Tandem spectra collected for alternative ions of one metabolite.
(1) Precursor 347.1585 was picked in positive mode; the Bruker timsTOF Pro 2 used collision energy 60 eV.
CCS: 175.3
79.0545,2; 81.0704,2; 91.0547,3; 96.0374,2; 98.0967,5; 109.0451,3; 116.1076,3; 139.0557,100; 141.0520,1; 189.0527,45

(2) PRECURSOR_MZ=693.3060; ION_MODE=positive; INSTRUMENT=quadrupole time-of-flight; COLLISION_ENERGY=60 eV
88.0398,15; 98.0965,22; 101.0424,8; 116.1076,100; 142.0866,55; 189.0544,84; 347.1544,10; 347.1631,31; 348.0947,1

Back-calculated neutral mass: 346.1512 from 347.1585 as [M+H]+, 346.1494 from 693.3060 as [2M+H]+.
- Deduce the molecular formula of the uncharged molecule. C16H21F3N2O3
- Assign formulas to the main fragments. from the [2M+H]+ precursor, 142.0866 C7H12NO2+, 116.1076 C6H14NO+, 98.0965 C6H12N+
- Resolved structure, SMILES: COc1ccc(C(NC(=O)N2CCCC(CO)C2)C(F)(F)F)cc1
- What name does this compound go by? 3-(hydroxymethyl)-N-[2,2,2-trifluoro-1-(4-methoxyphenyl)ethyl]piperidine-1-carboxamide
